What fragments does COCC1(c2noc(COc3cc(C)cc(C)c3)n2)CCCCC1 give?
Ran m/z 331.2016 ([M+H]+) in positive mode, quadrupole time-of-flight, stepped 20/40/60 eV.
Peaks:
Mass, relative abundance, ion
331.2021, 100, C19H27N2O3+
195.1132, 69, C10H15N2O2+
181.1338, 21, C10H17N2O+
170.1286, 14, 
169.1340, 89, C9H17N2O+
167.1185, 17, C9H15N2O+
153.1026, 53, C8H13N2O+
135.0813, 36, C9H11O+
125.0964, 83, C8H13O+
120.0811, 16, 
105.0702, 57, C8H9+
95.0860, 66, C7H11+
93.0703, 33, C7H9+
91.0546, 24, C7H7+
79.0547, 22, C6H7+
77.0391, 27, C6H5+
